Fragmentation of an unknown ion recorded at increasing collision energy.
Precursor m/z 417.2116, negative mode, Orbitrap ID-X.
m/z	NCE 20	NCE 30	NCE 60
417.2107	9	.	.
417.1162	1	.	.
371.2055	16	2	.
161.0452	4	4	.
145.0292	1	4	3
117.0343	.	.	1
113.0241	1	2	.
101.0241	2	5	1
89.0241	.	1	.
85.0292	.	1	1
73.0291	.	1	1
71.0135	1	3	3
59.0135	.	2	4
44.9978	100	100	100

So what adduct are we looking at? [M+HCOO]-
State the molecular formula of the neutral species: C19H32O7
Likely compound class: Lipids and lipid-like molecules > Fatty Acyls > Fatty acyl glycosides
Which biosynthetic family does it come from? Terpenoids; Apocarotenoids; Apocarotenoids(ε-)
What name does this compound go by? 3,5,5-Trimethyl-4-[3-(beta-D-glucopyranosyloxy)butyl]-2-cyclohexene-1-one
Which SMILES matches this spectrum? CC1=CC(=O)CC(C)(C)C1CCC(C)OC1OC(CO)C(O)C(O)C1O
